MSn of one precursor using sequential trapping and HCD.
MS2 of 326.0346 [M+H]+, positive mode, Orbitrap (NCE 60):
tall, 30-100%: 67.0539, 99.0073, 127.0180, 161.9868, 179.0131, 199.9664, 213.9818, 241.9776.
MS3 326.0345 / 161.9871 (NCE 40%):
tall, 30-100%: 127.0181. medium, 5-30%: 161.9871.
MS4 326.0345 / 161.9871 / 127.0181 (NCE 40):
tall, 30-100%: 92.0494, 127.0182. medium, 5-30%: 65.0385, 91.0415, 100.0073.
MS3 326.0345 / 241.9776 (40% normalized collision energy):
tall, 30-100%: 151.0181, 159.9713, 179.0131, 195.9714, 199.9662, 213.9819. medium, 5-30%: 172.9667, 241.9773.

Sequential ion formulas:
C15H14Cl2NO3+, minus C9H8O3 gives C6H6Cl2N+, minus Cl gives C6H6ClN+
C15H14Cl2NO3+, minus C5H8O gives C10H6Cl2NO2+
Write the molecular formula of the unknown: C15H13Cl2NO3
Structure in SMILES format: O=C(O)C1C2C=CC(C2)C1C(=O)Nc1ccc(Cl)c(Cl)c1
